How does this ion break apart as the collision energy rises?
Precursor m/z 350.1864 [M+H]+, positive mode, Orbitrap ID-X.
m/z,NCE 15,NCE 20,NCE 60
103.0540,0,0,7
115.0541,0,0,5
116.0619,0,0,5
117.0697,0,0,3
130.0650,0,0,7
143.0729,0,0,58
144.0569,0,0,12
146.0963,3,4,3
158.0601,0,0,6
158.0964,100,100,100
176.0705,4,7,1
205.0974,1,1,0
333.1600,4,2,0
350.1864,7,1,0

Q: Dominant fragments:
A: 158.0964 C11H12N+, 144.0569 C10H8O+, 143.0729 C10H9N+
Q: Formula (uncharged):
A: C21H23N3O2
Q: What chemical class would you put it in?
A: Tryptamines and derivatives
Q: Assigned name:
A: Panobinostat
Q: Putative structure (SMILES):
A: c1(C=CC(=O)NO)ccc(CNCCc2c(C)[nH]c3ccccc23)cc1
